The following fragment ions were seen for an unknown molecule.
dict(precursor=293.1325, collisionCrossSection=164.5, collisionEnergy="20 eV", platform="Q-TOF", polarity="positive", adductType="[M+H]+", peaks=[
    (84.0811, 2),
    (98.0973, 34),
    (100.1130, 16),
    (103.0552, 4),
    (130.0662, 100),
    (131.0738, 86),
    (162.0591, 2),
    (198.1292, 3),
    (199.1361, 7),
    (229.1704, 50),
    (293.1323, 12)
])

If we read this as [M+H]+, the neutral should be 293.1325 - 1.0073 = 292.1252 Da.
Accurate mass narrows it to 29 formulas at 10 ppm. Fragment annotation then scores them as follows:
C13H14F2N6 +1.4 ppm, 81%
C15H20N2O2S +2.3 ppm, 100%
C15H17FN2O3 +9.9 ppm, 84%
The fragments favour C15H20N2O2S (+2.3 ppm; RDBE 7).
Subformula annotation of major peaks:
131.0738 C9H9N+, loss of C6H12NO2S
130.0662 C9H8N+, loss of C6H13NO2S
103.0552 C8H7+, loss of C7H14N2O2S
100.1130 C6H14N+, loss of C9H7NO2S
98.0973 C6H12N+, loss of C9H9NO2S
Annotated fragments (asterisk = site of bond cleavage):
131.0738 *N(C)c1cccc(C#C)c1
130.0662 *N(C)c1cccc(C#C)c1
103.0552 *c1cccc(C#C)c1
100.1130 *N1CCCC(C)C1
Structure: C#Cc1cccc(N(C)S(=O)(=O)N2CCCC(C)C2)c1 (C15H20N2O2S).
